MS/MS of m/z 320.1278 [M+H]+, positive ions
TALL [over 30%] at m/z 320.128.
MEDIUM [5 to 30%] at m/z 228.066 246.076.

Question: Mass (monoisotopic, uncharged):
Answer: 319.1208
Question: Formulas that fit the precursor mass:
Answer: C12H18F5NO3 (-0.5 ppm), C20H17NO3 (-1.0 ppm), C15H18ClN5O (+1.7 ppm), C11H23ClFNO6 (+2.3 ppm), C15H26ClNS2 (+3.1 ppm); 25 CHNOPSFCl formulas within 5 ppm
Question: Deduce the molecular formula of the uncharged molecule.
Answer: C20H17NO3
Question: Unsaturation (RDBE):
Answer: 13
Question: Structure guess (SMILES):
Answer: c1(C(C)=O)c(O)cc(=O)n(-c2ccccc2)c1-c1ccc(C)cc1
Question: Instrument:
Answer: Orbitrap ID-X
Question: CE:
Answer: 20% (normalized)
